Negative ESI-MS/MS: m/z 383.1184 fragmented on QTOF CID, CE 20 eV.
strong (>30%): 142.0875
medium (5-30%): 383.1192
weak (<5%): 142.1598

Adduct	[M-H]-
Formula	C18H22ClFN2O4
Precursor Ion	C18H21ClFN2O4-
Fragments	142.0875 C7H12NO2-
Groups	carboxylic acid; urea; benzene ring; piperidine; aryl fluoride; aryl chloride
Smiles	CC1(C(=O)O)CCN(C(=O)NC2CCOC2c2ccc(Cl)c(F)c2)CC1
Name	rac-1-{[(2R,3S)-2-(4-chloro-3-fluorophenyl)oxolan-3-yl]carbamoyl}-4-methylpiperidine-4-carboxylic acid
